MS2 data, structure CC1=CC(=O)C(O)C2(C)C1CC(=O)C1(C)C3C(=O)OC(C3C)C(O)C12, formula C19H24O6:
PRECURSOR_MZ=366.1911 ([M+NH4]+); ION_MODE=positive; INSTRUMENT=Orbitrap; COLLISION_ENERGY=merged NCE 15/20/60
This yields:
- strong, 30-100%: 349.165 [C19H25O6+]
- medium, 5-30%: 123.044 [C7H7O2+] / 303.160 [C18H23O4+] / 331.154 [C19H23O5+]
- weak, 0-5%: 69.033 [C4H5O+] / 105.070 [C8H9+] / 107.085 [C8H11+] / 109.065 [C7H9O+] / 133.065 [C9H9O+] / 135.080 [C9H11O+] / 196.125 / 209.096 [C15H13O+] / 224.120 [C16H16O+] / 285.149 [C18H21O3+] / 301.144 [C18H21O4+] / 313.144 [C19H21O4+]
